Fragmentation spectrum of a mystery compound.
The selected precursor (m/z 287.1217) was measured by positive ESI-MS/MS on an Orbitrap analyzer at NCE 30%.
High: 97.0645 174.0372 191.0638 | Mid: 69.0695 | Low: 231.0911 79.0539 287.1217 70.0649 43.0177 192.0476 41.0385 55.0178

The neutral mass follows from [M+H]+ as 287.1217 - 1.0073 = 286.1144 Da.
Elemental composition C16H18N2OS (+1.5 ppm, RDBE 9), picked from 15 formulas within 5 ppm.
Sub-formulas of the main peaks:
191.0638 C10H11N2S+, loss of C6H8O
174.0372 C10H8NS+, loss of C6H11NO
97.0645 C6H9O+, loss of C10H10N2S
69.0695 C5H9+, loss of C11H10N2OS
Rough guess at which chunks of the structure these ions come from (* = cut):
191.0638 *NCc1csc(-c2ccccc2)n1
174.0372 *Cc1csc(-c2ccccc2)n1
97.0645 *C(=O)C1CC1(C)C
69.0695 *C1CC1(C)C
Confirmed: CC1(C)CC1C(=O)NCc1csc(-c2ccccc2)n1 (C16H18N2OS).
